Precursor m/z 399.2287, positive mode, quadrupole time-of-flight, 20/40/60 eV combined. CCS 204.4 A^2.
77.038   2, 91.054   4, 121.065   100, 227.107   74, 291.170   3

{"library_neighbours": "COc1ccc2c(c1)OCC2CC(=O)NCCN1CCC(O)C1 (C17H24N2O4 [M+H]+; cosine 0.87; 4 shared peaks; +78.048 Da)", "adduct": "[M+H]+", "formula": "C23H30N2O4", "fragments": "227.107 C15H15O2+, 121.065 C8H9O+, 91.054 C7H7+", "smiles": "COc1ccc(C(NC(=O)N2CC(C)C(C)(CO)C2)c2ccccc2OC)cc1"}
